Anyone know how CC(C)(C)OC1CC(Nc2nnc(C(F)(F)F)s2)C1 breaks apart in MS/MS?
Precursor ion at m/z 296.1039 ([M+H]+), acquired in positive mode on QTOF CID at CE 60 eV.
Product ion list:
68.9957 46 CF3+
91.0100 330
111.0174 485
118.0524 105
151.0840 30
170.0003 999 C3H3F3N3S+
